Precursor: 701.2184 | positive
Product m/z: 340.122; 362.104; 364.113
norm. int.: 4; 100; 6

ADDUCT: [2M+Na]+
FORMULA: C16H21NO5S
PRECURSOR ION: C32H42N2NaO10S2+
INSTRUMENT: Bruker timsTOF Pro 2
COLLISION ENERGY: 40 eV
CCS: 245.6
